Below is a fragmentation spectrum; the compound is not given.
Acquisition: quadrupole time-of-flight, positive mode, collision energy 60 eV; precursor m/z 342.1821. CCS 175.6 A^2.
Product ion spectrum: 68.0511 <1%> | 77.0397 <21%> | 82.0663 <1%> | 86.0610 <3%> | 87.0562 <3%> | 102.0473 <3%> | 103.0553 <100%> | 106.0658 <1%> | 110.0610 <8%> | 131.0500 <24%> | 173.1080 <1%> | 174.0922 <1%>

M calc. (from [M+H]+): 342.1821 - 1.0073 = 341.1748 Da
Candidates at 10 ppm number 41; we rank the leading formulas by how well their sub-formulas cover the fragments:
C12H23N9OS +0.6 ppm, 100%
C16H24FN3O4 -0.8 ppm, 100%
C19H23N3O3 +2.6 ppm, 100%
C17H20FN7 -4.7 ppm, 100%
Candidates C19H23N3O3 and C17H20FN7 share identical fragment coverage; final call C19H23N3O3 (+2.6 ppm, RDBE 10).
Fragment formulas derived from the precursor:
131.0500 C9H7O+, loss of C10H17N3O2
110.0610 C6H8NO+, loss of C13H16N2O2
103.0553 C8H7+, loss of C11H17N3O3
87.0562 C3H7N2O+, loss of C16H17NO2
77.0397 C6H5+, loss of C13H19N3O3; phenyl
Interpreted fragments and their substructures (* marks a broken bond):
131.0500 *C(=O)CC(*)c1ccccc1
110.0610 *Cc1c(C)noc1C
103.0553 *CC(*)c1ccccc1
77.0397 *c1ccccc1
The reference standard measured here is 1-[3-(3,5-dimethyl-1,2-oxazol-4-yl)propanoyl]-7-phenyl-1,4-diazepan-5-one, C19H23N3O3, Cc1noc(C)c1CCC(=O)N1CCNC(=O)CC1c1ccccc1.
